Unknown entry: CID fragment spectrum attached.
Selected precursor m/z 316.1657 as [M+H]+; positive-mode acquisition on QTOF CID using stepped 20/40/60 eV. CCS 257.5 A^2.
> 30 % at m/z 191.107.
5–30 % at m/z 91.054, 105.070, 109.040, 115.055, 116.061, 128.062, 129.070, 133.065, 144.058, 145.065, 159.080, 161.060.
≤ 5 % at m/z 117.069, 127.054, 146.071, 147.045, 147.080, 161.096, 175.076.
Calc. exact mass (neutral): 315.1583. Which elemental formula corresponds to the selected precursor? C17H22N3O3+. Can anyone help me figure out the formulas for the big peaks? 191.107 C12H15O2+, 159.080 C11H11O+, 109.040 C5H5N2O+. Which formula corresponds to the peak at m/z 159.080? C11H11O+. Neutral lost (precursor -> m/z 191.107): C5H7N3O. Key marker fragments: 91.054 = benzyl/tropylium. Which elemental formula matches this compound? C17H21N3O3. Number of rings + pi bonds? 9. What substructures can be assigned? amide; methoxy; benzene ring; pyrazole. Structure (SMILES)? C=CCc1cc(CNC(=O)c2cnn(C)c2)cc(OC)c1OC.
